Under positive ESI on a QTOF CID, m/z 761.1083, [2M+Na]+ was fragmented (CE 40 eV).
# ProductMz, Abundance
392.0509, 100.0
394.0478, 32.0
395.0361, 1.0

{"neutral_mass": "369.0604", "formula": "C15H11ClF3N5O", "precursor_ion": "C30H22Cl2F6N10NaO2+", "rdbe": "11"}
